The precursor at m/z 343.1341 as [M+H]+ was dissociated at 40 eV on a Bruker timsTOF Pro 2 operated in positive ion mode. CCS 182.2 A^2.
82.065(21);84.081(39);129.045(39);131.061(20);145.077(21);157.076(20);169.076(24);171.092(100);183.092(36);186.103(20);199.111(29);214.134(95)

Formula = C16H18N6OS
Fragments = 214.134 C13H16N3+, 183.092 C12H11N2+, 171.092 C11H11N2+, 169.076 C11H9N2+, 145.077 C9H9N2+, 129.045 C8H5N2+, 84.081 C5H10N+, 82.065 C5H8N+
Rdbe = 11
Smiles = N#Cc1ccc(N2CCCN(CC(=O)Nc3nncs3)CC2)cc1
Name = 2-[4-(4-cyanophenyl)-1,4-diazepan-1-yl]-N-(1,3,4-thiadiazol-2-yl)acetamide
